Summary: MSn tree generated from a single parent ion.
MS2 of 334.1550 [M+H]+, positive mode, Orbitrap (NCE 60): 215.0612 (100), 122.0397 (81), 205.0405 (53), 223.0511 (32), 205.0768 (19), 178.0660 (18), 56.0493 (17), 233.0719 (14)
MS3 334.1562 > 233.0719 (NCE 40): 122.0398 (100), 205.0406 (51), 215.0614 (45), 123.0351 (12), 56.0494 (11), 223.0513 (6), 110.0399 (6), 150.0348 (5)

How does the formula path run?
C17H21FN3O3+ -(C5H11NO)-> C12H10FN2O2+
Question: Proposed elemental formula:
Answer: C17H20FN3O3
Question: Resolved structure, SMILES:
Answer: CCOc1cn(-c2ccc(F)cc2)nc1C(=O)NCC1CCCO1
